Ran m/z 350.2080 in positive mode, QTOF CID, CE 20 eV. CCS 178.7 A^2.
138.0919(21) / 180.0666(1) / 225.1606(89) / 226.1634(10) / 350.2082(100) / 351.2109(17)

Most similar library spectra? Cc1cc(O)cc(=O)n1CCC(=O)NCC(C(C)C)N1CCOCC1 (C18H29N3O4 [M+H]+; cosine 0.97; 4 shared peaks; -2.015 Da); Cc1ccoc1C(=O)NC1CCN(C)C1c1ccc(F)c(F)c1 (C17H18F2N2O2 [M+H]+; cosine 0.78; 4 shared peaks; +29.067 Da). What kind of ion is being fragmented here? [M+H]+. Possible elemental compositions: C18H27N3O4 (+1.6 ppm), C13H27F4N3O3 (+5.4 ppm), C9H26F3N9S (+6.7 ppm); 29 CHNOPSFCl formulas within 10 ppm. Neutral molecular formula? C18H27N3O4. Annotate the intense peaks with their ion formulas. 225.1606 C12H21N2O2+, 138.0919 C8H12NO+. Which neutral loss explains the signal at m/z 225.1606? C6H7NO2. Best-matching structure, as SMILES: Cc1cc(O)cc(=O)n1CCC(=O)NC1CCCC1N1CCC(O)C1.
